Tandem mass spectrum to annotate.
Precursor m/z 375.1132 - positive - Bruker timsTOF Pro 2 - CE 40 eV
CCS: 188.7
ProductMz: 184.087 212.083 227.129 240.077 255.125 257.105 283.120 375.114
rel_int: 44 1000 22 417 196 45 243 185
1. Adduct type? [M+H]+
2. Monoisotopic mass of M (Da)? 374.1049
3. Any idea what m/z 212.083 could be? C12H10N3O+
4. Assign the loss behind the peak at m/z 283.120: C2H4O2S
5. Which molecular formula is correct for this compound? C17H18N4O4S
6. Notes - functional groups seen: amide; pyridine; furan; pyrazole
7. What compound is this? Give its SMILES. Cc1nn(C)c2nc(-c3ccco3)cc(C(=O)NC3CCS(=O)(=O)C3)c12
